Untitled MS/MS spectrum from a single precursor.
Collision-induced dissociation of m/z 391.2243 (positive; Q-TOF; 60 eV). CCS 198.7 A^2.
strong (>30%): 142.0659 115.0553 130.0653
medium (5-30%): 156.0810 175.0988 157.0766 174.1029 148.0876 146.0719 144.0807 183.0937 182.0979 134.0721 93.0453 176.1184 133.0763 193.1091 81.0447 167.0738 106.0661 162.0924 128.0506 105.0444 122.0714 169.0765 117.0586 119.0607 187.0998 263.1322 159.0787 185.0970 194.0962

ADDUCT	[M+H]+
FORMULA	C22H26N6O
SMILES	CNC(=O)c1nc(C)c(C)c(N2CCC(NCc3nccc4ccccc34)C2)n1
